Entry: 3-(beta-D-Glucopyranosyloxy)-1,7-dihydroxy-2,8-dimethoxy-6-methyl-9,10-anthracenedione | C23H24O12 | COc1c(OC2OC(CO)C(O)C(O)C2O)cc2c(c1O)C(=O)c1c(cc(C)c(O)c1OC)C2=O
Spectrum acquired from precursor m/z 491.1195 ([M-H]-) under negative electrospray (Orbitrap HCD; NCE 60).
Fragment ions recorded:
285.0397 999 C15H9O6-
298.0110 853
270.0160 832
313.0345 696 C16H9O7-
242.0213 622
299.0188 438
271.0239 358
300.0265 123 C15H8O7-
202.0264 94 C11H6O4-
314.0423 86 C16H10O7-
433.0774 79 C20H17O11-
301.0344 76 C15H9O7-
267.0290 75 C15H7O5-
461.0720 73 C21H17O12-
295.0241 65 C16H7O6-
284.0318 65 C15H8O6-
